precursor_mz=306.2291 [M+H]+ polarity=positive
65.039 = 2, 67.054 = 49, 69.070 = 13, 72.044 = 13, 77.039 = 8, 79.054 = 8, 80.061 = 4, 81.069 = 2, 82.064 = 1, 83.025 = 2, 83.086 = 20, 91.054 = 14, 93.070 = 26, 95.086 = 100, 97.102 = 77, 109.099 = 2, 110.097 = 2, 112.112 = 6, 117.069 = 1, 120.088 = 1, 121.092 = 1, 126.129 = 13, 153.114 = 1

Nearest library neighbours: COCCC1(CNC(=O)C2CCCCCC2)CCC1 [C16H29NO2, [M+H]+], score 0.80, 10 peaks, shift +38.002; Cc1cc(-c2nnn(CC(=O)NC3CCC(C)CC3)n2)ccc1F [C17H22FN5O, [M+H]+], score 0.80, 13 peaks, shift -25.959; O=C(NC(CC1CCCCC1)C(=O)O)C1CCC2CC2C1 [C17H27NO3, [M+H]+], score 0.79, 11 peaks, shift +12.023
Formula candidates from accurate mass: C16H27N5O (+0.9 ppm), C16H35NS2 (+2.4 ppm), C15H32ClN3O (-5.1 ppm), C15H31NO5 (+5.2 ppm), C16H32FNOS (+9.7 ppm); 7 CHNOPSFCl formulas within 10 ppm
Predicted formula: C16H27N5O
Precursor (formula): C16H28N5O+
SMILES: O=C(Cn1nnnc1C1CCCCC1)NCC1CCCCC1
Instrument: Bruker timsTOF Pro 2
CE: 60 eV
Collision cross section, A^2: 187.4
